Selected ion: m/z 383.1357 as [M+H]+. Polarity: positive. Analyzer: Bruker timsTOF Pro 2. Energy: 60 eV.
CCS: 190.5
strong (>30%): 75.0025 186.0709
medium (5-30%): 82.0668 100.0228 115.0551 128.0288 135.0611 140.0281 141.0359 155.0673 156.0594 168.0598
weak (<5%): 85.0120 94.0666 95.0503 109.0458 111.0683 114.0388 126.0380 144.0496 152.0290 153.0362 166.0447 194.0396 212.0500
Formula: C17H20F2N4O2S
Smiles: CC(F)(F)c1cccc(CNC(=O)Nc2nnc(C3CCOCC3)s2)c1
Name: 1-{[3-(1,1-difluoroethyl)phenyl]methyl}-3-[5-(oxan-4-yl)-1,3,4-thiadiazol-2-yl]urea
